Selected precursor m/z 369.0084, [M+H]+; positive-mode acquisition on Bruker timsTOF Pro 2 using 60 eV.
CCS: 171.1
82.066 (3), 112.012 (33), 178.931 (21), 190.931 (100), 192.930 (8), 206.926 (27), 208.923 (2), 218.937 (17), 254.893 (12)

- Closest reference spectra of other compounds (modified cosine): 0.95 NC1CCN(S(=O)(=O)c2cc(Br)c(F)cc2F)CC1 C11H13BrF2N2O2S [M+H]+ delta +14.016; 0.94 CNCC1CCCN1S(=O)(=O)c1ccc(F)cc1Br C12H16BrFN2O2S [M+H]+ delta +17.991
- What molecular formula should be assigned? C12H15BrF2N2O2S
- Which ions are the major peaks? 254.893 C6H2BrF2O2S+; 190.931 C6H2BrF2+; 112.012 C6H2F2+
- rdbe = 5
- Compound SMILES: CNC1CCN(S(=O)(=O)c2cc(Br)c(F)cc2F)CC1
- Library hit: 1-(5-bromo-2,4-difluorobenzenesulfonyl)-N-methylpiperidin-4-amine
